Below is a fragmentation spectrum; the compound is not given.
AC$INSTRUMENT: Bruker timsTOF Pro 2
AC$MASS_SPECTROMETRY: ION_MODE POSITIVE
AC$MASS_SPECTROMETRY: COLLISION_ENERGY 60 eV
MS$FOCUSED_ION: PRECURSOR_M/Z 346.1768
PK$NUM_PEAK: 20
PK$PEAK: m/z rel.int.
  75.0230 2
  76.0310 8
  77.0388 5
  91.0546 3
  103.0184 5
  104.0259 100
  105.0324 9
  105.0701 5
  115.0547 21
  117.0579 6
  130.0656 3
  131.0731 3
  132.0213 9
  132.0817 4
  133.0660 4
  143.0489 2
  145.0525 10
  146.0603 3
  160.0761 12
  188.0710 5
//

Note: [M+H]+ assumed; M = 346.1768 - 1.0073 = 345.1695 Da.
Accurate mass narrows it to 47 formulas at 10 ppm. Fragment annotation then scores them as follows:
C18H23N3O4 +1.9 ppm, 100%
C12H24N7O3P +4.9 ppm, 98%
C18H24ClN5 -7.2 ppm, 100%
Coverage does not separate C18H23N3O4 from C18H24ClN5; the formula is C18H23N3O4 (+1.9 ppm, RDBE 9).
Identify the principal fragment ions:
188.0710 C11H10NO2+, loss of C7H14N2O2
160.0761 C10H10NO+, loss of C8H14N2O3
145.0525 C9H7NO+, loss of C9H17N2O3
117.0579 C8H7N+, loss of C10H17N2O4
103.0184 C7H3O+, loss of C11H21N3O3
77.0388 C6H5+, loss of C12H19N3O4; phenyl
76.0310 C6H4+, loss of C12H20N3O4
This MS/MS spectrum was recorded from CC(O)C(=O)N1CCN(C(=O)c2ccc(C(=O)NC3CC3)cc2)CC1, which has the formula C18H23N3O4.
